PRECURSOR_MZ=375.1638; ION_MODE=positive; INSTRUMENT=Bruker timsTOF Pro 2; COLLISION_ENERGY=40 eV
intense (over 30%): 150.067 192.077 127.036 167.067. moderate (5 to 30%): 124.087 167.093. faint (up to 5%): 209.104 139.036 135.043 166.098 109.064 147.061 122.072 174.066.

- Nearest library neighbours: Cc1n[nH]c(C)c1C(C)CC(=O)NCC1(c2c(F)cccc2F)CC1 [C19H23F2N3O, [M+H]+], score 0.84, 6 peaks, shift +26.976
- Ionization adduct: [M+H]+
- Molecule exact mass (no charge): 374.1554
- Molecular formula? C19H20F2N4O2
- Ion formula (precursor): C19H21F2N4O2+
- Assigned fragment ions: 209.104 C9H13N4O2+; 192.077 C9H10N3O2+; 167.093 C7H11N4O+; 167.067 C10H9F2+; 139.036 C8H5F2+; 127.036 C7H5F2+; 124.087 C6H10N3+
- Write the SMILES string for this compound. CC(=O)N(C)c1ccc(NC(=O)NC2(c3c(F)cccc3F)CCC2)cn1
